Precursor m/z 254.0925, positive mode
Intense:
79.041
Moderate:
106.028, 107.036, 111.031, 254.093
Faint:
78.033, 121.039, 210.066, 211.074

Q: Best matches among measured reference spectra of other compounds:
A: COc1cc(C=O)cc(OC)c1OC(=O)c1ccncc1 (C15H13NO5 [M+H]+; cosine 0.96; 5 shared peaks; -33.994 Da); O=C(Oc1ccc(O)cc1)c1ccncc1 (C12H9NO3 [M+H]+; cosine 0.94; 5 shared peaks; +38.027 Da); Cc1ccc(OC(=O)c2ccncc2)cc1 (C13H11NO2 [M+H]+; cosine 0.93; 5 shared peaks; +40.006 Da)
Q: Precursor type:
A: [M+H]+
Q: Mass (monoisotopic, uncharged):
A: 253.0851
Q: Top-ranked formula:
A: C14H11N3O2
Q: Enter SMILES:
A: COc1ccccc1-c1noc(-c2ccncc2)n1
Q: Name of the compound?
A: 4-[3-(2-methoxyphenyl)-1,2,4-oxadiazol-5-yl]pyridine
Q: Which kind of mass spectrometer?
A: Orbitrap ID-X
Q: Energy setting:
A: NCE 30%
